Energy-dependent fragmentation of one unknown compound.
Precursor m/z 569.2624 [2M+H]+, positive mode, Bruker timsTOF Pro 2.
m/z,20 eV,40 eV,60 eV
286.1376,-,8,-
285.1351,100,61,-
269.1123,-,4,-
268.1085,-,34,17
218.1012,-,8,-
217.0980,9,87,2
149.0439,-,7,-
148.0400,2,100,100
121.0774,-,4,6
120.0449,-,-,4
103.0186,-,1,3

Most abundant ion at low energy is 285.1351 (C15H17N4O2+); at high energy it is 148.0400 (C8H6NO2+).
{"fragments": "285.1351 C15H17N4O2+; 268.1085 C15H14N3O2+; 217.0980 C12H13N2O2+; 148.0400 C8H6NO2+", "formula": "C15H16N4O2", "smiles": "n1cc(C2CCCN2C(=O)c2ccc(C(N)=O)cc2)c[nH]1"}
